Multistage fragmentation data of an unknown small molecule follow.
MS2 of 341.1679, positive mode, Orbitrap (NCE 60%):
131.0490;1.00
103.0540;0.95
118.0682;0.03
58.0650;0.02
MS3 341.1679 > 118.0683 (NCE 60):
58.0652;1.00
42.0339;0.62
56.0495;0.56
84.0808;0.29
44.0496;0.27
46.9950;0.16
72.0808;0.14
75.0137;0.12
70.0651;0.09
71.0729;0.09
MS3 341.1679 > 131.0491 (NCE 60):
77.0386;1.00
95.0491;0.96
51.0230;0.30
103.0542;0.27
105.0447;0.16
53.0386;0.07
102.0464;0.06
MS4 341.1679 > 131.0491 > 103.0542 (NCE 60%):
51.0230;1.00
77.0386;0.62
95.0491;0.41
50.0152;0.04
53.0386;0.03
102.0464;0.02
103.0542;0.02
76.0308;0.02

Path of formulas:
C20H25N2OS+ -(C15H13NO)-> C5H12NS+
C20H25N2OS+ -(C11H18N2S)-> C9H7O+ -(CO)-> C8H7+
1. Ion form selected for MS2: [M+H]+
2. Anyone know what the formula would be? C20H24N2OS
3. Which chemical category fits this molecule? Phenylpropanoids and polyketides > Cinnamic acids and derivatives > Cinnamic acid amides
4. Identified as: Cinanserin
5. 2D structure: CN(C)CCCSc1ccccc1NC(=O)C=Cc1ccccc1
